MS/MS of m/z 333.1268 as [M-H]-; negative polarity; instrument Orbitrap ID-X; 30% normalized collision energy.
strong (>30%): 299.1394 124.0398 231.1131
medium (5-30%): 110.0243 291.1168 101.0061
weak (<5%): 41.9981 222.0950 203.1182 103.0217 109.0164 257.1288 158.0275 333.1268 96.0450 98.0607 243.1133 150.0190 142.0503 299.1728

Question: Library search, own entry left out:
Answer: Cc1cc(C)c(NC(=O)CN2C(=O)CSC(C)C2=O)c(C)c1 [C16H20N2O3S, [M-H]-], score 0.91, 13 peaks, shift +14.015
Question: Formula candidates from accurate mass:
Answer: C12H22F4N2O2S (+0.8 ppm), C10H19FN8O2S (+1.5 ppm), C15H24F2N2S2 (-2.5 ppm), C17H22N2O3S (-3.1 ppm); 33 CHNOPSFCl formulas within 5 ppm
Question: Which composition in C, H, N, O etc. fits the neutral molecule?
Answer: C17H22N2O3S
Question: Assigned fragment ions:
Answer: 299.1394 C17H19N2O3-; 291.1168 C15H19N2O2S-; 231.1131 C13H15N2O2-; 124.0398 C6H6NO2-; 110.0243 C5H4NO2-
Question: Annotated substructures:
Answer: amide; imide; thioether; benzene ring
Question: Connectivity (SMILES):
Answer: CCCCc1ccc(NC(=O)CN2C(=O)CSC(C)C2=O)cc1
Question: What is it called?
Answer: N-(4-butylphenyl)-2-(2-methyl-3,5-dioxothiomorpholin-4-yl)acetamide
